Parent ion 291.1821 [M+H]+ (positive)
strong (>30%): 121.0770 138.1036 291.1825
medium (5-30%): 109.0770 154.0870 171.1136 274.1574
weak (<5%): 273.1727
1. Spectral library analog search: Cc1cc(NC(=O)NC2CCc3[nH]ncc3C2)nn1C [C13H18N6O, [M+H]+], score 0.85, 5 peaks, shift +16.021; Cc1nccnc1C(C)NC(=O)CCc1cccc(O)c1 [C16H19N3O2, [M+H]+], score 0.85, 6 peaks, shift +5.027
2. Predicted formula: C15H22N4O2
3. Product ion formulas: 274.1574 C15H20N3O2+; 273.1727 C15H21N4O+; 171.1136 C8H15N2O2+; 154.0870 C8H12NO2+; 138.1036 C7H12N3+; 121.0770 C7H9N2+; 109.0770 C6H9N2+
4. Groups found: amide, lactam, pyrazole
5. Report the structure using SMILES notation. CCC1CC(C(=O)N2CCCc3n[nH]cc3C2)CC(=O)N1
6. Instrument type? Bruker timsTOF Pro 2
7. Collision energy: 20 eV
8. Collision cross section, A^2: 167.9
